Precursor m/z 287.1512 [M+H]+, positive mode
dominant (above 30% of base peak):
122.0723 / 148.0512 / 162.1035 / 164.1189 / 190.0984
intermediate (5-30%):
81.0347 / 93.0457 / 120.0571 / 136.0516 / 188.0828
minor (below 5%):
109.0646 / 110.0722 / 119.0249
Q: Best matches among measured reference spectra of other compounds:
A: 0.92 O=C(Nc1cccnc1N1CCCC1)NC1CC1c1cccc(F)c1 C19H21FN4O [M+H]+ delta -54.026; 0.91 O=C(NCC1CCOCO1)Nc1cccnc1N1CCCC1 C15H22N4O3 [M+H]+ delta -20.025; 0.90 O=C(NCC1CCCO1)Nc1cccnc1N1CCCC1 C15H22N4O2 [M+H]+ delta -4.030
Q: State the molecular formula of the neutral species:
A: C15H18N4O2
Q: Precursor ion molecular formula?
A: C15H19N4O2+
Q: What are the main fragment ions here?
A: 190.0984 C10H12N3O+; 164.1189 C9H14N3+; 162.1035 C9H12N3+; 148.0512 C7H6N3O+; 122.0723 C6H8N3+
Q: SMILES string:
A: O=C(NCc1ccoc1)Nc1cccnc1N1CCCC1
Q: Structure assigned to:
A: 3-[(furan-3-yl)methyl]-1-[2-(pyrrolidin-1-yl)pyridin-3-yl]urea
Q: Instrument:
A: Bruker timsTOF Pro 2
Q: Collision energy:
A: 40 eV
Q: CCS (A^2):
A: 166.7
